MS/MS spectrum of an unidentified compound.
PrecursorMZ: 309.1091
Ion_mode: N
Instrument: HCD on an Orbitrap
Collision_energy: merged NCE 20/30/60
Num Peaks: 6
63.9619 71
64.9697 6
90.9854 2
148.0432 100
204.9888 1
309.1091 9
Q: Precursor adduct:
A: [M-H]-
Q: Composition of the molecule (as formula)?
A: C12H20F2N2O3S
Q: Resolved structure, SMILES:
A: O=C(NC1CCC(F)(F)CC1)N1CCCS(=O)(=O)CC1
